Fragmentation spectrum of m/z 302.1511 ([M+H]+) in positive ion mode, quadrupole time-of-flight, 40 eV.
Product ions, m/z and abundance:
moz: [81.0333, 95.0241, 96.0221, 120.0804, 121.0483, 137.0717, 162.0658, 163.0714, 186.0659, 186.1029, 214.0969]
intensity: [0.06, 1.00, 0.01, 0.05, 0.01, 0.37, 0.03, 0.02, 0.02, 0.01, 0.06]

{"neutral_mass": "301.1426", "precursor_ion": "C16H20N3O3+", "fragments": "214.0969 C12H12N3O+, 137.0717 C7H9N2O+, 120.0804 C8H10N+, 95.0241 C4H3N2O+", "neutral_losses": "C4H8O2 (C4H8O2) to 214.0969", "formula": "C16H19N3O3", "rdbe": "9", "groups": "carboxylic acid; amide; benzene ring; pyrazole", "smiles": "CC(C(=O)O)c1cccc(NC(=O)c2ccn(C(C)C)n2)c1", "name": "2-{3-[1-(propan-2-yl)-1H-pyrazole-3-amido]phenyl}propanoic acid"}
